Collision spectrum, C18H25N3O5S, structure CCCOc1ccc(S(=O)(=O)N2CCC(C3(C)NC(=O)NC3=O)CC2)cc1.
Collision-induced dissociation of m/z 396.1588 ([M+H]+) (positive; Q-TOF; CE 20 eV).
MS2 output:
peaks = [(396.1598, 100, "C18H26N3O5S+"), (199.0432, 85, "C9H11O3S+"), (196.1087, 9, "C9H14N3O2+"), (180.1139, 22, "C9H14N3O+"), (163.0874, 2, "C9H11N2O+"), (156.9963, 5, "C6H5O3S+")]
CCS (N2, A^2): 195.6
